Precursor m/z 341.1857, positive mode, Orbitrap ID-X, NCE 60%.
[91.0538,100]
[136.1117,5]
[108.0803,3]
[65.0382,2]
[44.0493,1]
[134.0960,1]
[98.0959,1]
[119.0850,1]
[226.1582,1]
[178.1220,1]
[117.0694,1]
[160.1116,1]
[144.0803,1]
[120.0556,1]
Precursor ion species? [M+H]+
Molecular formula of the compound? C20H24N2O3
Determine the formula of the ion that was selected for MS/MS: C20H25N2O3+
Major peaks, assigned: 136.1117 C9H14N+, 91.0538 C7H7+
Class-specific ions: 91.0538 = benzyl/tropylium
Molecule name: 2-(benzylamino)-4-((2-ethyl-6-methylphenyl)amino)-4-oxobutanoic acid
Candidate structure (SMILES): CCc1cccc(C)c1NC(=O)CC(NCc1ccccc1)C(=O)O
